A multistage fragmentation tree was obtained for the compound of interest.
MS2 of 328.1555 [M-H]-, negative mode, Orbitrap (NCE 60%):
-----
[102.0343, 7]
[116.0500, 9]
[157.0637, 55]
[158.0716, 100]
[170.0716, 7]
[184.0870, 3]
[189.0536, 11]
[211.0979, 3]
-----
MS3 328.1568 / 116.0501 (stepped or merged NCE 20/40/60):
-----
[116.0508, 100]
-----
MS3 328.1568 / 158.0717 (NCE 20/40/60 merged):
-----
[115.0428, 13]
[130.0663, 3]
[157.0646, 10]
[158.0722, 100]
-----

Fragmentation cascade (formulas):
C20H18N5-, minus C12H12N4 gives C8H6N-
C20H18N5-, minus C11H10N2 gives C9H8N3-
Q: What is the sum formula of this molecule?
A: C20H19N5
Q: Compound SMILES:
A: N#Cc1ccc(CN2CCCC2c2nc(-c3ccccc3)n[nH]2)cc1
